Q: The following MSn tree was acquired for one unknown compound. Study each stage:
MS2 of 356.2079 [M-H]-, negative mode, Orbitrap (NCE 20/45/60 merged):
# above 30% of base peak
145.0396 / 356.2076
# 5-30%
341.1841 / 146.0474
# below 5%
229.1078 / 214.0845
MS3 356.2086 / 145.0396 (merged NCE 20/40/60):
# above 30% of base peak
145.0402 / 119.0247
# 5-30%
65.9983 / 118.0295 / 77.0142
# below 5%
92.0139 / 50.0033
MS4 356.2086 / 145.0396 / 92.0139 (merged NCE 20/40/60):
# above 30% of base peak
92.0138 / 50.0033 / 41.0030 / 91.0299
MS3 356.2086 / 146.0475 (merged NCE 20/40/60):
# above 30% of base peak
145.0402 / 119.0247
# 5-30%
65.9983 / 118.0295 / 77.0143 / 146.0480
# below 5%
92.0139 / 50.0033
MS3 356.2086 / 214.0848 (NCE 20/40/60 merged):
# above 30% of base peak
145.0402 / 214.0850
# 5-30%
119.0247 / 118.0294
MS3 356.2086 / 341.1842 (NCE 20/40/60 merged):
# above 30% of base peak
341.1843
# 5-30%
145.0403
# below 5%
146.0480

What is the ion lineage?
C19H26N5O2-, minus C8H16NO gives C11H10N4O-
C19H26N5O2-, minus CH3 gives C18H23N5O2-
{"formula": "C19H27N5O2", "smiles": "C1CN(Cc2nc3ccc(OC)cc3[nH]2)CCN1CC(=O)N1CCCC1"}
